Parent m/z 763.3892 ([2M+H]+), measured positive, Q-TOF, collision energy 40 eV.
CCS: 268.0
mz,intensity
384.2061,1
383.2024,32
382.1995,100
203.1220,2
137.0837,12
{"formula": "C19H23N7O2", "fragments": "382.1995 C19H24N7O2+; 137.0837 C6H9N4+", "smiles": "CN1Cc2nncn2CC1c1nc(-c2ccc(CN3CCOCC3)cc2)no1"}
